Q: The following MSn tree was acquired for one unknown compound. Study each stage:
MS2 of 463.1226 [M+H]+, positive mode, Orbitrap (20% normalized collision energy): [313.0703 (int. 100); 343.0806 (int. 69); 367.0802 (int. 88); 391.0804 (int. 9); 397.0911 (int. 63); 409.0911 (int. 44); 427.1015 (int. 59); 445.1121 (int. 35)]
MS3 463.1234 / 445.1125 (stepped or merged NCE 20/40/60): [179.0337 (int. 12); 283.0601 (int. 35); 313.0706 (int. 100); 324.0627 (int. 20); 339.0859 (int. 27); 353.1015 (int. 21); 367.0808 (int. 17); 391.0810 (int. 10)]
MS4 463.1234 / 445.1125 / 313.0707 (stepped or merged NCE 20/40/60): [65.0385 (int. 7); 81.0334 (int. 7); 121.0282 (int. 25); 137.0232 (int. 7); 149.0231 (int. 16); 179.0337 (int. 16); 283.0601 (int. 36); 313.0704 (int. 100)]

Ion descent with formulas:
C22H23O11+, minus H2O gives C22H21O10+, minus C5H8O4 gives C17H13O6+
{"formula": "C22H22O11", "class": "Flavonoids", "np_class": "Shikimates and Phenylpropanoids; Flavonoids", "smiles": "COc1cc2oc(-c3ccc(O)c(O)c3)cc(=O)c2c(O)c1C1OC(CO)C(O)C(O)C1O", "name": "Swertiajaponin", "reported_from": "Swertia japonica, Swertia leducii, Knautia montana and others"}
